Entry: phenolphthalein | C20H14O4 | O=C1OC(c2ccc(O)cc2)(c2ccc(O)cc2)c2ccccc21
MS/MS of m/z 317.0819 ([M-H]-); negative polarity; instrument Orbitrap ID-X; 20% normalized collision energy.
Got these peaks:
mz <- c(93.034, 272.083, 273.091)
intensity <- c(100, 2, 12)
